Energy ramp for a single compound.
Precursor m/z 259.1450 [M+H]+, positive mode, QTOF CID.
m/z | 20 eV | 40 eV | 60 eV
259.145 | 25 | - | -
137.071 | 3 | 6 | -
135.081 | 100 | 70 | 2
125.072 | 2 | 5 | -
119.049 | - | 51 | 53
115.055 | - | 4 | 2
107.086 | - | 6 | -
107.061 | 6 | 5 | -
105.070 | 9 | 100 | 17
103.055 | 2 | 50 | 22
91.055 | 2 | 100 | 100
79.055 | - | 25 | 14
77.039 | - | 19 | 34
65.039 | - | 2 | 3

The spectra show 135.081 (C9H11O+) as the strongest signal at low energy, with 91.055 (C7H7+) taking its place at high energy.
FRAGMENTS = 135.081 C9H11O+, 119.049 C8H7O+, 105.070 C8H9+, 103.055 C8H7+, 91.055 C7H7+, 79.055 C6H7+, 77.039 C6H5+
FORMULA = C15H18N2O2
SMILES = c1cc(CO)cnc1NCc1ccc(COC)cc1
